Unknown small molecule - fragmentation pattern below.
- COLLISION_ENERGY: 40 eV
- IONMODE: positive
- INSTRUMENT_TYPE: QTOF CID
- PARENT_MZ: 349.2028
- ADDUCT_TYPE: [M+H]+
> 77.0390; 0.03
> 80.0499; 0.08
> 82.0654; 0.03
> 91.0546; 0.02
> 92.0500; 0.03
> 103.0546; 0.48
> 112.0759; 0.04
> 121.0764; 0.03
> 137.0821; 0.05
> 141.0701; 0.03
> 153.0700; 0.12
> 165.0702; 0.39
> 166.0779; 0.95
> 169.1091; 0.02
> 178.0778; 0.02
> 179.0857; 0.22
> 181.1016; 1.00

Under [M+H]+, neutral M equals 349.2028 - 1.0073 = 348.1955 Da.
Elemental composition C21H24N4O (+1.5 ppm, RDBE 12), picked from 35 formulas within 10 ppm.
Working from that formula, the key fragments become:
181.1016 C14H13+, loss of C7H12N4O
179.0857 C14H11+, loss of C7H14N4O
166.0779 C13H10+, loss of C8H15N4O
165.0702 C13H9+, loss of C8H16N4O
103.0546 C8H7+, loss of C13H18N4O
Each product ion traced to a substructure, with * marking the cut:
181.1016 *CC(c1ccccc1)c1ccccc1
179.0857 *CC(c1ccccc1)c1ccccc1
166.0779 *C(c1ccccc1)c1ccccc1
165.0702 *C(c1ccccc1)c1ccccc1
Result: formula C21H24N4O, SMILES COC1CN(CC(c2ccccc2)c2ccccc2)CC1c1c[nH]nn1
